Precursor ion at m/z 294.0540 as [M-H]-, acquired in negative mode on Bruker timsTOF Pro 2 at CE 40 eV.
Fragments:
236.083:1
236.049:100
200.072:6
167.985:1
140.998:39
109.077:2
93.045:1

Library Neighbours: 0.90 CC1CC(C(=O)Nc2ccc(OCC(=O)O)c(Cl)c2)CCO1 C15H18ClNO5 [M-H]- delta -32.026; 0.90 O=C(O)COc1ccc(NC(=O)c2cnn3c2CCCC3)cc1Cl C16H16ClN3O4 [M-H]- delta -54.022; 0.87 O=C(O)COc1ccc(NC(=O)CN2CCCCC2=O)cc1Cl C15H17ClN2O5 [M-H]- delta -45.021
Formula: C14H14ClNO4
Smiles: O=C(O)COc1ccc(NC(=O)C2CC=CC2)cc1Cl
Name: 2-[2-chloro-4-(cyclopent-3-ene-1-amido)phenoxy]acetic acid
